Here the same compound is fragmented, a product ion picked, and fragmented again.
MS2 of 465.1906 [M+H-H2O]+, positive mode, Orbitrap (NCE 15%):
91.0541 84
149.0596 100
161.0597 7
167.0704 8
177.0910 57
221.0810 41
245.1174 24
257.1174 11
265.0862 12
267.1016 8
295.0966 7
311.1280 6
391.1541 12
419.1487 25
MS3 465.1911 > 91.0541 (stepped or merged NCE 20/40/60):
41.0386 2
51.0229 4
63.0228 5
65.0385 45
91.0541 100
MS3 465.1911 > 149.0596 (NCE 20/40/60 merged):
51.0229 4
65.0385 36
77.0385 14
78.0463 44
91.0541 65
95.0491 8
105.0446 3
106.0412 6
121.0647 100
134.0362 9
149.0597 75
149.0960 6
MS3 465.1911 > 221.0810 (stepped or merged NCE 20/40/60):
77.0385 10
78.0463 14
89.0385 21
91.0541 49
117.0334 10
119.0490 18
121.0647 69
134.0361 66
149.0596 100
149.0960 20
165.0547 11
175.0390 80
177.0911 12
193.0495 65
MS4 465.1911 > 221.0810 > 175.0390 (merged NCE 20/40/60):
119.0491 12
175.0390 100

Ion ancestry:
C27H29O7+ -(C20H22O7)-> C7H7+
C27H29O7+ -(C18H20O5)-> C9H9O2+
C27H29O7+ -(C15H16O3)-> C12H13O4+ -(C2H6O)-> C10H7O3+
1. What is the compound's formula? C27H30O8
2. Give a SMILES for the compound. CCOC(=O)C(Oc1ccccc1OC)C(O)c1cc(OC)c(OCc2ccccc2)c(OC)c1
